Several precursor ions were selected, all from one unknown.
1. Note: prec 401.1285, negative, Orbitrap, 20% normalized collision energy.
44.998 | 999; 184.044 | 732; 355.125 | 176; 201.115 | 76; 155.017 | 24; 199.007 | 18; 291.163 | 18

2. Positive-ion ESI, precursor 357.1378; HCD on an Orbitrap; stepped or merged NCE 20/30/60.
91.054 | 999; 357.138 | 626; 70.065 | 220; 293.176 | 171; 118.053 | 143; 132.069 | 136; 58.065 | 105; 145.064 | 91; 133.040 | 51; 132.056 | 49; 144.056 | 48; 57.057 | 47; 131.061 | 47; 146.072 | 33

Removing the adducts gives 356.1303 from 401.1285 as [M+HCOO]-, 356.1305 from 357.1378 as [M+H]+.
Give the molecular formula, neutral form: C18H20N4O2S. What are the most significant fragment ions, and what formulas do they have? from the [M+HCOO]- precursor, 355.125 C18H19N4O2S-, 201.115 C11H13N4-, 184.044 C8H10NO2S-. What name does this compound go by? N-[1-(6-cyanopyridin-3-yl)pyrrolidin-3-yl]-N-methyl-1-phenylmethanesulfonamide. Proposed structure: c1nc(C#N)ccc1N1CCC(N(C)S(=O)(=O)Cc2ccccc2)C1.
